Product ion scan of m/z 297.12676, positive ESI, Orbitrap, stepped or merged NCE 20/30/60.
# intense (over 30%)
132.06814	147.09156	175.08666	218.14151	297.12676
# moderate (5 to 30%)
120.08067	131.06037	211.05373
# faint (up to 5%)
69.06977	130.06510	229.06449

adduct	[M+H]+
formula	C14H20N2O3S
smiles	Cc1cccc(C2=NC(C(C)C)CO2)c1NS(C)(=O)=O
